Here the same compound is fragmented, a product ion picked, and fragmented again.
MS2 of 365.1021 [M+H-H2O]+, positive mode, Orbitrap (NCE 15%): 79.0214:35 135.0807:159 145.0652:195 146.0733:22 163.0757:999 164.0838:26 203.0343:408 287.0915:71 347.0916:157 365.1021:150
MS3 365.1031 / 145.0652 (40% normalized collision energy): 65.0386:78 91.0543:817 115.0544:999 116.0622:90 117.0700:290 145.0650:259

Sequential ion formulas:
C21H17O6+, minus C11H8O5 gives C10H9O+
Formula	C21H18O7
Class	Coumarins and derivatives / Furanocoumarins
Smiles	CC1=CC(CC2(C)OC2COc2c3occc3cc3ccc(=O)oc23)OC1=O
Name	2',3'-Epoxyindicolactone
